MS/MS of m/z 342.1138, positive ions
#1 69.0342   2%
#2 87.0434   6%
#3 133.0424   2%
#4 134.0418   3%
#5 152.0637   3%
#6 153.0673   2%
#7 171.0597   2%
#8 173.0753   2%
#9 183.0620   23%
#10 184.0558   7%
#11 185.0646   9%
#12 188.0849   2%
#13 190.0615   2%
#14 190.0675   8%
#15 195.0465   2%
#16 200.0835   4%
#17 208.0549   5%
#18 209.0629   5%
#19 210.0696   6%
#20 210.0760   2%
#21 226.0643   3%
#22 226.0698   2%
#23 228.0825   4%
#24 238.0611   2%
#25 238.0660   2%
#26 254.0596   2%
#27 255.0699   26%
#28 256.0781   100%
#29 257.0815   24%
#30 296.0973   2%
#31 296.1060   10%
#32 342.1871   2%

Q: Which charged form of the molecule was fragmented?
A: [M+H]+
Q: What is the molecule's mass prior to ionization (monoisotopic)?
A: 341.1063
Q: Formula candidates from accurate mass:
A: C13H24ClNO5S (+0.4 ppm), C19H16FNO4 (+0.5 ppm), C14H20ClN5OS (-3.5 ppm), C9H17F2N7O3S (-4.8 ppm); 73 CHNOPSFCl formulas within 10 ppm
Q: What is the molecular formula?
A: C19H16FNO4
Q: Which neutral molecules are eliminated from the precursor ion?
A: CH2O2 (formic acid (or H2O + CO)) to 296.1060
Q: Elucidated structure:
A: CC(C)(Oc1cc2c(cc1-c1cc(F)cc(C#N)c1)CCO2)C(=O)O
Q: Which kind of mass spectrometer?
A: Bruker timsTOF Pro 2
Q: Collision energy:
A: stepped 20/40/60 eV
Q: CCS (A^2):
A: 181.2
